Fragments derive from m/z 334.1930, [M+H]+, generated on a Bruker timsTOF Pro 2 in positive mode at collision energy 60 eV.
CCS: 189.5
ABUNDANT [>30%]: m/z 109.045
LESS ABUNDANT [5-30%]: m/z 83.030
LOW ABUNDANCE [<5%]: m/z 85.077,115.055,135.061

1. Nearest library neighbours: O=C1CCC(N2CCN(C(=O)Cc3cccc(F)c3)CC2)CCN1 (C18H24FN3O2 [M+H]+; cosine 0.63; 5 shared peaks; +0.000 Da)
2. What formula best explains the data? C18H24FN3O2
3. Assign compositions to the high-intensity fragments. 109.045 C7H6F+, 85.077 C4H9N2+
4. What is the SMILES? O=C1CN(CC(=O)NC(c2ccc(F)cc2)C2CCCC2)CCN1
